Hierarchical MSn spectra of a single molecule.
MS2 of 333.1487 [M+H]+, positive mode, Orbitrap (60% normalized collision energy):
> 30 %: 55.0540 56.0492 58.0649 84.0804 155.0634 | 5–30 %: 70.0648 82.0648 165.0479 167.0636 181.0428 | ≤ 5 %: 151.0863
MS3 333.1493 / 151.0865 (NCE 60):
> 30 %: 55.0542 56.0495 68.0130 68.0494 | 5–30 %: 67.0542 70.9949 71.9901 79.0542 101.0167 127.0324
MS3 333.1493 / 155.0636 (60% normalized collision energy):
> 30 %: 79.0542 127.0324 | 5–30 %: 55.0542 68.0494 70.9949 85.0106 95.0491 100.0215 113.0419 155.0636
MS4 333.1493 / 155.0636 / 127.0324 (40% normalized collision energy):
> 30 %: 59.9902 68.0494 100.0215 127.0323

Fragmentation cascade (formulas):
C15H21N6OS+, minus C8H10N4O gives C7H11N2S+, minus C2H4 gives C5H7N2S+
From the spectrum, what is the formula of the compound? C15H20N6OS
Tentative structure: O=C(Nc1nc2c(s1)CCCC2)c1cn(C2CCNCC2)nn1
